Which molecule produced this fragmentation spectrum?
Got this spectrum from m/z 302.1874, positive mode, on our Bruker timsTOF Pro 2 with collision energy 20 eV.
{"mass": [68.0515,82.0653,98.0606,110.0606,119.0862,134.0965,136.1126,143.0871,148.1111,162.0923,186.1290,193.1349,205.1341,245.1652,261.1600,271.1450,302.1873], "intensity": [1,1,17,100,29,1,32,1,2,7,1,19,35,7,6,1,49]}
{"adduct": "[M+H]+", "formula": "C17H23N3O2", "smiles": "Cc1cccc(CCNC(=O)N(C)Cc2c(C)noc2C)c1"}
